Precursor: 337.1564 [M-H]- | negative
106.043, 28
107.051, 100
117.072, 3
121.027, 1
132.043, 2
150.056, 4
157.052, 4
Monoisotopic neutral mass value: 338.1630
Formulas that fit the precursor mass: C20H22N2O3 (+1.9 ppm), C17H26ClF3O (+3.7 ppm), C20H25ClF2 (+7.1 ppm), C14H27ClN2O5 (+8.4 ppm); 44 CHNOPSFCl formulas within 10 ppm
What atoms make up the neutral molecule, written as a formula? C20H22N2O3
Exercise: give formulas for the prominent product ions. 150.056 C8H8NO2-; 107.051 C7H7O-; 106.043 C7H6O-
Connectivity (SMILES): c1cc(O)c(C)c(C(=O)NCC2CC(=O)N(C)C2c2ccccc2)c1
MS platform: Bruker timsTOF Pro 2
CE: 60 eV
Collision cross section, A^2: 186.8
